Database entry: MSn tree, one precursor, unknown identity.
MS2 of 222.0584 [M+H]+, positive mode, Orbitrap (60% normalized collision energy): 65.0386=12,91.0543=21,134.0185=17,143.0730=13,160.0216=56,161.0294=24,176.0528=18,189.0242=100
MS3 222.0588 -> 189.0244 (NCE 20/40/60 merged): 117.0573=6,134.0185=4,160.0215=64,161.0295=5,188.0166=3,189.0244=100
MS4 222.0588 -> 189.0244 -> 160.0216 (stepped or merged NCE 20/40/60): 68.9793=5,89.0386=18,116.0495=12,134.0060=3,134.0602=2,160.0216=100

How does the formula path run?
C11H12NO2S+ -(CH5O)-> C10H7NOS+ -(CHO)-> C9H6NS+
Candidate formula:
C11H11NO2S
What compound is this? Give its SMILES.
Cc1ccc(C)n1-c1ccsc1C(=O)O
Record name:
3-(2,5-dimethyl-1H-pyrrol-1-yl)thiophene-2-carboxylic acid
